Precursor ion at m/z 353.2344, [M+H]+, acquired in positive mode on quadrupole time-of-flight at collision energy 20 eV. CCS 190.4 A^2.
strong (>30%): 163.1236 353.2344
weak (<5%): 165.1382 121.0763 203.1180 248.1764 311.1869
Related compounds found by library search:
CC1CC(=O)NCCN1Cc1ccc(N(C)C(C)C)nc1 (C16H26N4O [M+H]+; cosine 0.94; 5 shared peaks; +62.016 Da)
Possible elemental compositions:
C21H28N4O (+2.3 ppm), C16H28F4N4 (+6.0 ppm), C20H32O5 (+6.1 ppm), C19H38Cl2O (-8.1 ppm); 26 CHNOPSFCl formulas within 10 ppm
Which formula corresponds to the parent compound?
C21H28N4O
What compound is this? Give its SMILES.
CC(C)N(C)c1ccc(CN2CCNC(=O)CC2c2ccccc2)cn1
